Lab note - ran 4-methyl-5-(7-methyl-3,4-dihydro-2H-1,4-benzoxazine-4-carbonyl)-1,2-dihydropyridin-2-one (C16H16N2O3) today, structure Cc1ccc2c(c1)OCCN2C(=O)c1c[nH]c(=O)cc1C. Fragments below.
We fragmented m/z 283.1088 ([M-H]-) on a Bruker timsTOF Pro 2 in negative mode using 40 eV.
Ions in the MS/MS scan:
m/z  norm. int.  ion
148.077  1.00  C9H10NO-
107.038  0.90  C6H5NO-
132.046  0.42  C8H6NO-
146.062  0.25  C9H8NO-
122.061  0.18  C7H8NO-
107.051  0.16  C7H7O-
136.040  0.12  C7H6NO2-
135.034  0.11  C7H5NO2-
134.026  0.06  C7H4NO2-
106.029  0.03  C6H4NO-
121.053  0.03  C7H7NO-
CCS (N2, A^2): 171.4
